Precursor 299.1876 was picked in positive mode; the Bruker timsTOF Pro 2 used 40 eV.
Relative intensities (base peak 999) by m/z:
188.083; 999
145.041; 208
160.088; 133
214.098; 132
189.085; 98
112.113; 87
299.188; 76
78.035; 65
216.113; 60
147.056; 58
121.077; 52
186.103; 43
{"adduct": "[M+H]+", "formula": "C17H22N4O", "smiles": "O=c1cc(N2CCN(C3CCCC3)CC2)nc2ccccn12"}
